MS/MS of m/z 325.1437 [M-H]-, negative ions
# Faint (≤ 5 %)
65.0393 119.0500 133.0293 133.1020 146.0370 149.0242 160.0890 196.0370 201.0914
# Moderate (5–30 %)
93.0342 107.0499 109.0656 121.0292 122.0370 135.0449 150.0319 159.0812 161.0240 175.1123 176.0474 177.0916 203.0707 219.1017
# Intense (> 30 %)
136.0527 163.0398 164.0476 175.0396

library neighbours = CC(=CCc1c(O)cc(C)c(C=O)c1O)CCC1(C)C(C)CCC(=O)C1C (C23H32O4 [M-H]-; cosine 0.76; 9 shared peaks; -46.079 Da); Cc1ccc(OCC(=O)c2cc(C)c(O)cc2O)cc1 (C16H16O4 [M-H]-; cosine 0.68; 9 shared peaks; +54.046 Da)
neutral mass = 326.1518
formula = C20H22O4
precursor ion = C20H21O4-
smiles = C(=O)(CCc1ccc(O)cc1)c1ccc(O)c(CC=C(C)C)c1O
instrument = Orbitrap ID-X
collision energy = NCE 60%
